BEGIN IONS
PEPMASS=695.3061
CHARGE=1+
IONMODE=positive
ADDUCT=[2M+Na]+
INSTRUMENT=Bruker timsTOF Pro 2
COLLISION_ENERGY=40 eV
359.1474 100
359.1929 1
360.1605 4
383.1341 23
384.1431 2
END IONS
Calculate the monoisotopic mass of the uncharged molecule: 336.1586. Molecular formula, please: C19H20N4O2.
